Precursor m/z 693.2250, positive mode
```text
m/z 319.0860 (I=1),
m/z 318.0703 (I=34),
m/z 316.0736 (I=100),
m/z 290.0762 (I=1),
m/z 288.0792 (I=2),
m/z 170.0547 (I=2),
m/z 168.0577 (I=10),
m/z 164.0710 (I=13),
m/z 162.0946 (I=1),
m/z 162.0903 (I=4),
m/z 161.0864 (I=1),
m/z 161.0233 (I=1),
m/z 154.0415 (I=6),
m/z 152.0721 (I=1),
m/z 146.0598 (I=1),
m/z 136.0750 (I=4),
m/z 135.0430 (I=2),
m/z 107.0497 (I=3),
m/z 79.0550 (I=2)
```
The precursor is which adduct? [2M+H]+. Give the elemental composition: C18H19ClN2O3. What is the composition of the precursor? C36H39Cl2N4O6+. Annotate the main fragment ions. 316.0736 C17H15ClNO3+, 168.0577 C9H11ClN+, 164.0710 C9H10NO2+. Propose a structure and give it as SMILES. CCN(C(=O)COc1cccc(C(=O)NC)c1)c1ccccc1Cl. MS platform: Bruker timsTOF Pro 2. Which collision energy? 60 eV. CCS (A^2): 255.0.
